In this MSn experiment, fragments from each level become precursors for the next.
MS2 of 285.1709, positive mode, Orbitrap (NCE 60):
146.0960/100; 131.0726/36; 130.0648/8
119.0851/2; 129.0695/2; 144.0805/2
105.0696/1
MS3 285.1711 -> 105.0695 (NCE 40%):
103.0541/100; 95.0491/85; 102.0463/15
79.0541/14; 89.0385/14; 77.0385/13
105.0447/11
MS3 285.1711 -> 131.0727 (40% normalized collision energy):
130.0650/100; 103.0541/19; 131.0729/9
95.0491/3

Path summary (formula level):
C16H21N4O+ -(C8H12N4O)-> C8H9+
C16H21N4O+ -(C7H12N3O)-> C9H9N+
1. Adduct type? [M+H]+
2. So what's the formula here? C16H20N4O
3. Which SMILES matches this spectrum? Cc1ccc2c(c1)N(Cc1nnc3n1CCOCC3)CC2
